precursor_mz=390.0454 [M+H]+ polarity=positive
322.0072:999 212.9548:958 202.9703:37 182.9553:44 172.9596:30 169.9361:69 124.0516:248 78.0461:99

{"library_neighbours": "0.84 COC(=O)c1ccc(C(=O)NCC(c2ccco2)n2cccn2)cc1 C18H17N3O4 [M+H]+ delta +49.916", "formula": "C17H16BrN3O3", "precursor_ion": "C17H17BrN3O3+", "groups": "amide, methoxy, benzene ring, furan, pyrazole, aryl bromide", "smiles": "COc1ccc(Br)c(C(=O)NCC(c2ccco2)n2cccn2)c1", "instrument": "Orbitrap ID-X", "collision_energy": "NCE 15/20/60 merged"}
